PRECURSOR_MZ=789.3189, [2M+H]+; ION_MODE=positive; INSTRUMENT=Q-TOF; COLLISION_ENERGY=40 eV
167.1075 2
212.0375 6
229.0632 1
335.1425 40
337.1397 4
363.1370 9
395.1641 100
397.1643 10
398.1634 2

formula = C19H26N2O5S
fragments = 363.1370 C18H23N2O4S+, 335.1425 C17H23N2O3S+, 212.0375 C9H10NO3S+
groups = ester, amide, methoxy, sulfonamide, benzene ring, pyrrolidine
smiles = COC(=O)C1CC2CCCCC2N1C(=O)c1ccc(S(=O)(=O)N(C)C)cc1
name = methyl 1-[4-(dimethylsulfamoyl)benzoyl]-octahydro-1H-indole-2-carboxylate
